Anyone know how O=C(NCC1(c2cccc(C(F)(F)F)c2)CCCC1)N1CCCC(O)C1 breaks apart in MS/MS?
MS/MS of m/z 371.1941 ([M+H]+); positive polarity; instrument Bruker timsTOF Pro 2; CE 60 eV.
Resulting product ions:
strong (>30%): 84.081 [C5H10N+] 159.042 [C8H6F3+]
medium (5-30%): 102.091 [C5H12NO+] 165.052 185.057 [C10H8F3+] 109.045 [C7H6F+]
weak (<5%): 82.066 [C5H8N+] 67.055 [C5H7+]
